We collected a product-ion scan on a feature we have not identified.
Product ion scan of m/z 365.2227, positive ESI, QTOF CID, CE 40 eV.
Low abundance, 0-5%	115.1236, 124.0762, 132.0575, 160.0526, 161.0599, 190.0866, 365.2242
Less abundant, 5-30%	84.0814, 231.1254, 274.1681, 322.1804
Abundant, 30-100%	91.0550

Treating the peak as [M+H]+ leaves a neutral of 365.2227 - 1.0073 = 364.2154 Da.
At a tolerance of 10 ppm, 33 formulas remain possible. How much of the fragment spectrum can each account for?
C16H28N8S -0.9 ppm, 98%
C23H28N2O2 +0.9 ppm, 100%
C20H29FN2O3 -2.2 ppm, 100%
C18H28F4N2O +4.5 ppm, 99%
C16H25FN8O +5.2 ppm, 100%
No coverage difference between C23H28N2O2 and C20H29FN2O3 was observed; formula = C23H28N2O2 (+0.9 ppm, RDBE 11).
Peak-by-peak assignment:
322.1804 C21H24NO2+, loss of C2H5N
274.1681 C16H22N2O2+, loss of C7H7
231.1254 C14H17NO2+, loss of C9H12N
160.0526 C10H8O2+, loss of C13H21N2
115.1236 C6H15N2+, loss of C17H14O2
91.0550 C7H7+, loss of C16H22N2O2; benzyl/tropylium
84.0814 C5H10N+, loss of C18H19NO2
Substructures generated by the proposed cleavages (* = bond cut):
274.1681 *Oc1ccc(C2CC2C(=O)N(C)CC2CN(C)C2)cc1
160.0526 *Oc1ccc(C2CC2C(*)=O)cc1
115.1236 *N(C)CC1CN(C)C1
91.0550 *Cc1ccccc1
The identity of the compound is CN1CC(CN(C)C(=O)C2CC2c2ccc(OCc3ccccc3)cc2)C1, formula C23H28N2O2.
